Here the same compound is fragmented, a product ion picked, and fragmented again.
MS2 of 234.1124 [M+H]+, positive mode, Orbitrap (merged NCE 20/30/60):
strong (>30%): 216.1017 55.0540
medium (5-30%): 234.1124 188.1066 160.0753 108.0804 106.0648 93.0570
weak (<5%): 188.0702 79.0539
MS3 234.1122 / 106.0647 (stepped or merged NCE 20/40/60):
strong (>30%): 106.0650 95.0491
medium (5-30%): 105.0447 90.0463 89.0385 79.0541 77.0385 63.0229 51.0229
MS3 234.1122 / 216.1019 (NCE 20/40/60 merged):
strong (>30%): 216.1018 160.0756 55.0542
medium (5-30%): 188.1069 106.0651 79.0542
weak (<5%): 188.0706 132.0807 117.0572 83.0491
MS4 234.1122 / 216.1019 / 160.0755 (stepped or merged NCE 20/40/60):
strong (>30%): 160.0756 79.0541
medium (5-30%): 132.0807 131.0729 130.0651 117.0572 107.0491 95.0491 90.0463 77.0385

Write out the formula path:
C13H16NO3+, minus C6H8O3 gives C7H8N+
C13H16NO3+, minus H2O gives C13H14NO2+, minus C3H4O gives C10H10NO+
formula: C13H15NO3
smiles: Cc1ccc(NC(=O)C2CCC2)cc1C(=O)O
